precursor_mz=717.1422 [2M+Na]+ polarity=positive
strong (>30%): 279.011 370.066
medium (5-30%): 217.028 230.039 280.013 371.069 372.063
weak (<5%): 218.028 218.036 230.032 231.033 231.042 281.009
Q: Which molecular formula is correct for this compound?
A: C16H17N3O2S2
Q: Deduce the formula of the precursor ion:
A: C32H34N6NaO4S4+
Q: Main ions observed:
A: 370.066 C16H17N3NaO2S2+
Q: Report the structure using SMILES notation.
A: O=C(Cc1cn2ccsc2n1)NCCS(=O)Cc1ccccc1
Q: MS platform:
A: Bruker timsTOF Pro 2
Q: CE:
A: 20/40/60 eV combined
Q: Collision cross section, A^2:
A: 264.6
